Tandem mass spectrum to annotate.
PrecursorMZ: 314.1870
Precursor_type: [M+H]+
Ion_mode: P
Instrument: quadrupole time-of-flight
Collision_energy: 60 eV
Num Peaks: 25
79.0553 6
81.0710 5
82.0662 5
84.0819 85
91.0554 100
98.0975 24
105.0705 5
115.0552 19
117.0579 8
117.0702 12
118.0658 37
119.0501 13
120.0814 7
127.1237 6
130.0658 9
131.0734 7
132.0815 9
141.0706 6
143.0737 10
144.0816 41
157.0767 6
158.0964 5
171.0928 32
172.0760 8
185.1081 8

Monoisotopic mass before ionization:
313.1790
Can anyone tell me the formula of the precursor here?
C18H24N3O2+
Which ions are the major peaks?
144.0816 C10H10N+; 91.0554 C7H7+; 84.0819 C5H10N+
Predicted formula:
C18H23N3O2
Molecular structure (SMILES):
c1(-c2ccc(C)cc2)cc(CN2CCNC(=O)C2C(C)C)on1
